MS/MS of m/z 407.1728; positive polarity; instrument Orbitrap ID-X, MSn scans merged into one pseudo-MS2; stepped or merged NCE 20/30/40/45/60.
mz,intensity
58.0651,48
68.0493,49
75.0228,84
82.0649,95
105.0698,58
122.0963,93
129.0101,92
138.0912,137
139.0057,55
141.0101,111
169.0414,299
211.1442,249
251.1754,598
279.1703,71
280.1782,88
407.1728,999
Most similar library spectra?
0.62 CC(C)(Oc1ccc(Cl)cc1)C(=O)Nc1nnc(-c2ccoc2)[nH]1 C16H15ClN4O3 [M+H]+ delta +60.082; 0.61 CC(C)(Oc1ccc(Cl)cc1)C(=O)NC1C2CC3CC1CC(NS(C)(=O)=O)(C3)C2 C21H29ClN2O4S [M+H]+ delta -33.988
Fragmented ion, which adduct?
[M+H]+
Neutral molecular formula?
C21H27ClN2O4
Determine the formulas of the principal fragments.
280.1782 C15H24N2O3+, 251.1754 C14H23N2O2+, 211.1442 C11H19N2O2+, 169.0414 C9H10ClO+, 138.0912 C8H12NO+, 129.0101 C6H6ClO+, 122.0963 C8H12N+, 82.0649 C5H8N+
Groups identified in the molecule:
amide, lactam, benzene ring, piperidine, morpholine, pyrrolidine, aryl chloride
SMILES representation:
CN1CC2(CC3CCC(C2)N3C(=O)C(C)(C)Oc2ccc(Cl)cc2)OCC1=O
